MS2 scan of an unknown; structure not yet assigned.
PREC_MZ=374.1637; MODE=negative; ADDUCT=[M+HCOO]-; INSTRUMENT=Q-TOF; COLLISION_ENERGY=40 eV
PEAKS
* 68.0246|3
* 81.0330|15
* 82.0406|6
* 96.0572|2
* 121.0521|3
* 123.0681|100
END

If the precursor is [M+HCOO]-, then M = 374.1637 - 44.9982 = 329.1655 Da.
35 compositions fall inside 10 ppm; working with C17H20FN5O (+0.9 ppm; RDBE 10).
Fragment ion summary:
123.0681 C5H7N4-, loss of C13H14FNO3
82.0406 C3H4N3-, loss of C15H17FN2O3
81.0330 C5H5O-, loss of C13H16FN5O2
68.0246 C2H2N3-, loss of C16H19FN2O3
Top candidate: N-({1-[(4-fluorophenyl)methyl]cyclopropyl}methyl)-5H,6H,7H,8H-[1,2,4]triazolo[1,5-a]pyrazine-7-carboxamide, C17H20FN5O, SMILES O=C(NCC1(Cc2ccc(F)cc2)CC1)N1CCn2ncnc2C1
